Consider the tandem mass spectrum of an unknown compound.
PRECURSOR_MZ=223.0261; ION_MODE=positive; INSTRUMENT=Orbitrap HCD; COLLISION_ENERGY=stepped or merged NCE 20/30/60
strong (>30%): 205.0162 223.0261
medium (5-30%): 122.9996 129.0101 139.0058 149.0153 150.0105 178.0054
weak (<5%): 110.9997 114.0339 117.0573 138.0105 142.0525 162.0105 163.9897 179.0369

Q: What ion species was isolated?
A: [M+H]+
Q: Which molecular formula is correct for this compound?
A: C10H7ClN2O2
Q: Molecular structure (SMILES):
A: O=C(O)c1cn[nH]c1-c1ccc(Cl)cc1
